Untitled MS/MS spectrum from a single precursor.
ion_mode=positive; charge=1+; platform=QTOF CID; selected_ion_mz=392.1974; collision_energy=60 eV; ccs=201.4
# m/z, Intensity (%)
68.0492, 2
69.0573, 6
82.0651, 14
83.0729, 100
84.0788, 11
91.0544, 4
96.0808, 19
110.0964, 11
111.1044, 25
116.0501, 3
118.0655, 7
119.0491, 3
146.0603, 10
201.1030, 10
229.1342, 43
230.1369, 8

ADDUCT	[M+H]+
FORMULA	C23H25N3O3
SMILES	N#Cc1cccc(OCCN2CCCCC2C(=O)Nc2ccc3c(c2)CCO3)c1
